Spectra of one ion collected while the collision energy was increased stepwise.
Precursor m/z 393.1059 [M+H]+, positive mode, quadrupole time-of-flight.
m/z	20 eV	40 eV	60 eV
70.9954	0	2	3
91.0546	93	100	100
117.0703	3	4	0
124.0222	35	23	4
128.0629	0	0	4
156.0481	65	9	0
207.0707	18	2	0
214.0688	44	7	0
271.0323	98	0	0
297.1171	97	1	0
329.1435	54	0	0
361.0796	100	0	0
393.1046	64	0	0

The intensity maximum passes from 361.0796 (C16H17N4O2S2+) at low energy to 91.0546 (C7H7+) at high energy.
Fragments	361.0796 C16H17N4O2S2+, 156.0481 C7H10NOS+, 124.0222 C6H6NS+, 91.0546 C7H7+
Formula	C17H20N4O3S2
Smiles	COC(C)c1nc(CS(=O)(=O)c2nnc(C)n2Cc2ccccc2)cs1
